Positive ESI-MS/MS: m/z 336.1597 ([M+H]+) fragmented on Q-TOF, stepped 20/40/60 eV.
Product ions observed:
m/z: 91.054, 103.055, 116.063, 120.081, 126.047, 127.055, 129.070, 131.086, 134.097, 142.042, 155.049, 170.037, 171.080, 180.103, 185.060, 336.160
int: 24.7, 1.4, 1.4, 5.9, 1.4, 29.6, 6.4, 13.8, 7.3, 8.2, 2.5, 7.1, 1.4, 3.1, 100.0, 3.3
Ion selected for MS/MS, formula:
C21H22NO3+
Lost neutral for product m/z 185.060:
C9H13NO
Determine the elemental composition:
C21H21NO3
Enter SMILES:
COc1cc2ccccc2cc1C(=O)N(CCO)Cc1ccccc1
